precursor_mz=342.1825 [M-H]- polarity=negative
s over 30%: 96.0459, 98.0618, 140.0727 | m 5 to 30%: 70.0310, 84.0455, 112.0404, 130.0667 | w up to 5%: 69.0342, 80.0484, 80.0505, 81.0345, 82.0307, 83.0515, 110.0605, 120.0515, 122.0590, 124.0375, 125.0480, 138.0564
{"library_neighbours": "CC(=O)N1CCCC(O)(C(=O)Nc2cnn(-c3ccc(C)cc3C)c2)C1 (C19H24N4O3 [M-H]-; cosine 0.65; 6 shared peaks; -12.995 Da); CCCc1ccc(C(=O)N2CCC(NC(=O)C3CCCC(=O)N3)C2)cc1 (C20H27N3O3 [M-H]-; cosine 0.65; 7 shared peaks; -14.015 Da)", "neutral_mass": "343.1896", "candidate_formulas": "C19H25N3O3 (+0.5 ppm), C11H29N5O5S (+2.4 ppm), C16H32ClF2NS (-4.2 ppm), C14H25F4N3O2 (+4.3 ppm), C17H24F3N3O (+7.7 ppm); 38 CHNOPSFCl formulas within 10 ppm", "formula": "C19H25N3O3", "precursor_ion": "C19H24N3O3-", "name": "2-{3-hydroxy-1-[3-(7-methyl-1H-indol-3-yl)propanoyl]piperidin-3-yl}acetamide", "smiles": "Cc1cccc2c(CCC(=O)N3CCCC(O)(CC(N)=O)C3)c[nH]c12", "instrument": "Bruker timsTOF Pro 2", "collision_energy": "60 eV", "ccs": "171.9"}
